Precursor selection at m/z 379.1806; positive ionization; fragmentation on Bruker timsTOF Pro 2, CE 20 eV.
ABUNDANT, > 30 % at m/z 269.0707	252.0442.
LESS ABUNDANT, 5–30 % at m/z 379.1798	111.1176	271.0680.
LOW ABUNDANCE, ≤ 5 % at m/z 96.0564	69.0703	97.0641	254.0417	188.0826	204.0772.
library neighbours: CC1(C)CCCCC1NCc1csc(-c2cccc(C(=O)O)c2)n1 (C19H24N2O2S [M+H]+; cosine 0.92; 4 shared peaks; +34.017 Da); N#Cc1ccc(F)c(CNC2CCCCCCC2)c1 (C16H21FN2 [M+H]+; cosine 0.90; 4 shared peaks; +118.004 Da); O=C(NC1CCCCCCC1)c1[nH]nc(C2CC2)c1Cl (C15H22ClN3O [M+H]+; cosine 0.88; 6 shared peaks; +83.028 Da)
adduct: [M+H]+
formula: C18H26N4O3S
fragments: 111.1176 C8H15+, 96.0564 C4H6N3+, 69.0703 C5H9+
name: N-cyclooctyl-4-[(1-methyl-1H-1,2,4-triazol-5-yl)methoxy]benzene-1-sulfonamide
smiles: N(C1CCCCCCC1)S(=O)(=O)c1ccc(OCc2ncnn2C)cc1
